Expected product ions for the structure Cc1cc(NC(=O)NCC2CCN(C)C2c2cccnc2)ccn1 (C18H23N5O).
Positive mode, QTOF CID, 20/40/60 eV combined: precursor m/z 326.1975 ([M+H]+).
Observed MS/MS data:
84.081, 4 (C5H10N+)
109.077, 19 (C6H9N2+)
120.081, 4 (C8H10N+)
132.081, 3 (C9H10N+)
135.056, 100 (C7H7N2O+)
161.071, 4 (C9H9N2O+)
163.123, 5 (C10H15N2+)
175.123, 3 (C11H15N2+)
192.150, 40 (C11H18N3+)
218.130, 7 (C12H16N3O+)
Collision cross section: 178.1
